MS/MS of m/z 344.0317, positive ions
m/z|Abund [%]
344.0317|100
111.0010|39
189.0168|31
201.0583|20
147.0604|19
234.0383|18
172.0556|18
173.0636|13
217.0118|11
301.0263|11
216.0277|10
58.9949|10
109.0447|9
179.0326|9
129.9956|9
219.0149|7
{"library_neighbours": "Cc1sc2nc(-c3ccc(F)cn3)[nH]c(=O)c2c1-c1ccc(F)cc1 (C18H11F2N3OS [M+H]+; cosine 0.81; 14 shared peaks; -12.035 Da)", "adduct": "[M+H]+", "neutral_mass": "343.0249", "formula": "C16H10FN3OS2", "groups": "benzene ring; thiophene; thiazole; pyrimidine; aryl fluoride", "smiles": "Cc1sc2nc(-c3nccs3)[nH]c(=O)c2c1-c1ccc(F)cc1", "instrument": "Orbitrap ID-X", "collision_energy": "merged NCE 20/30/60"}
